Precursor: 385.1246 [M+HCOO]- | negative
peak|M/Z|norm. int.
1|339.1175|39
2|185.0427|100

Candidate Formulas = C10H17N10O2P (-2.8 ppm), C19H20N2O2S (+5.4 ppm), C14H21ClN6S (+7.9 ppm); 72 CHNOPSFCl formulas within 10 ppm
Formula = C19H20N2O2S
Fragments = 339.1175 C19H19N2O2S-; 185.0427 C12H9S-
Smiles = CCNC(=O)C1CN(C(=O)c2cc3c(s2)-c2ccccc2CC3)C1
Instrument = Bruker timsTOF Pro 2
Collision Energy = 20/40/60 eV combined
Ccs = 262.4
